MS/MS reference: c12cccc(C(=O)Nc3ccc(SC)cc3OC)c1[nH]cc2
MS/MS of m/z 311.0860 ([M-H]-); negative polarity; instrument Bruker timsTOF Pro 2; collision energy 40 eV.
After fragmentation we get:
strong (>30%): 138.0017 281.0396
medium (5-30%): 164.9887 221.0718 247.0518 253.0439 264.0369 265.0445 296.0631
weak (<5%): 153.0245 180.0117 219.0558 236.0420 237.0486 263.0284 279.0595
Ion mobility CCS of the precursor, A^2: 173.2
